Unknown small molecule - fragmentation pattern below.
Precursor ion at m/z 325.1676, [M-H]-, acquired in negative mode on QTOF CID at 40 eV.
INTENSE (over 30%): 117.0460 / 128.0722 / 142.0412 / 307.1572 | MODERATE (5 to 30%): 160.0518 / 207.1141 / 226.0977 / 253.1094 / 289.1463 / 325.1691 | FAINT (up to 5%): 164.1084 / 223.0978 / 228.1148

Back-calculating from [M-H]-, 325.1676 + 1.0073 yields a neutral mass of 326.1749 Da.
At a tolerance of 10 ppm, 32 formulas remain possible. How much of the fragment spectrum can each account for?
C15H23FN4O3 -1.7 ppm, 76%
C18H22N4O2 +1.8 ppm, 94%
C16H27N2O3P -3.2 ppm, 55%
C11H19FN10O +6.6 ppm, 63%
C15H26N4O2S -8.5 ppm, 64%
Top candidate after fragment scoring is C18H22N4O2 at +1.8 ppm with RDBE 10.
Proposed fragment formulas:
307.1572 C18H19N4O-, loss of water (H2O)
289.1463 C18H17N4-, loss of two waters (H4O2)
226.0977 C13H12N3O-, loss of C5H9NO
207.1141 C11H15N2O2-, loss of C7H6N2
160.0518 C8H6N3O-, loss of C10H15NO
142.0412 C8H4N3-, loss of C10H17NO2
117.0460 C7H5N2-, loss of C11H16N2O2
For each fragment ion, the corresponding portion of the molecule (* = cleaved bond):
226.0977 *C1(NC(=O)c2cccc3cn[nH]c23)CCCC1
207.1141 *C(=O)NC1(C(=O)NCC2CC2)CCCC1
160.0518 *NC(=O)c1cccc2cn[nH]c12
117.0460 *c1cccc2cn[nH]c12
The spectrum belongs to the C18H22N4O2 compound C1CCC(NC(=O)c2cccc3cn[nH]c23)(C(=O)NCC2CC2)C1.
